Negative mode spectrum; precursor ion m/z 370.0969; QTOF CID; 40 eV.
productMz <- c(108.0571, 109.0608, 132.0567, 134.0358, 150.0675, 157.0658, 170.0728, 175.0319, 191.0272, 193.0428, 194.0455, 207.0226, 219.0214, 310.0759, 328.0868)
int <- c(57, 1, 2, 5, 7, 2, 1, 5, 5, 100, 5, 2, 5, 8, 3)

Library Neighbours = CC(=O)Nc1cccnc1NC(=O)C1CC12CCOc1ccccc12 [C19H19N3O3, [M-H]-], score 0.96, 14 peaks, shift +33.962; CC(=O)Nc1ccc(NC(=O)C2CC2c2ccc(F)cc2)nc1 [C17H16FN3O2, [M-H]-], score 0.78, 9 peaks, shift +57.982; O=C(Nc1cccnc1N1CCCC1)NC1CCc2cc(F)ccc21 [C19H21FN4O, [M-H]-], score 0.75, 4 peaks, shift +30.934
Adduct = [M-H]-
Formula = C19H18ClN3O3
Fragments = 310.0759 C17H13ClN3O-; 219.0214 C12H8ClO2-; 193.0428 C11H10ClO-; 191.0272 C11H8ClO-; 175.0319 C11H8Cl-; 150.0675 C7H8N3O-; 134.0358 C6H4N3O-; 108.0571 C5H6N3-
Rdbe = 12
Groups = amide; benzene ring; pyridine; aryl chloride
Smiles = CC(=O)Nc1ncccc1NC(=O)C1CC12CCOc1ccc(Cl)cc12
